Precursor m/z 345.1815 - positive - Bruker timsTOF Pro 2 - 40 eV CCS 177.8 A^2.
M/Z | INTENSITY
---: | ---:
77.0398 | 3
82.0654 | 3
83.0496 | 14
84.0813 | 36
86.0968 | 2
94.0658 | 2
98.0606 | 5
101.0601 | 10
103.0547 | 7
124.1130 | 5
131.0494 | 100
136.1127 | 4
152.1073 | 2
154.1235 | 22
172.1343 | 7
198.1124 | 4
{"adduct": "[M+H]+", "neutral_mass": "344.1736", "precursor_ion": "C19H25N2O4+", "fragments": "154.1235 C9H16NO+; 131.0494 C9H7O+; 101.0601 C5H9O2+; 84.0813 C5H10N+; 83.0496 C5H7O+", "diagnostic_ions": "77.0398 = phenyl", "formula": "C19H24N2O4", "rdbe": "9", "groups": "urea, benzene ring, morpholine, furan", "smiles": "CC1(C)CN(C(=O)NCc2coc3ccccc23)CC2(CCOC2)O1", "name": "N-[(1-benzofuran-3-yl)methyl]-7,7-dimethyl-2,6-dioxa-9-azaspiro[4.5]decane-9-carboxamide"}
